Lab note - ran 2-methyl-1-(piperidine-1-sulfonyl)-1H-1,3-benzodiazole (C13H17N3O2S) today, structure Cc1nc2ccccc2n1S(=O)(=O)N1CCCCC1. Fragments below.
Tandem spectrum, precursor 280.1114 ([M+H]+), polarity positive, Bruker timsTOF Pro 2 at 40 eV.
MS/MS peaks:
# m/z|RelativeIntensity
148.0429|9
132.0682|16
131.0611|7
84.0805|100
82.0646|2
Ion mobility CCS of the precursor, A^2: 157.6
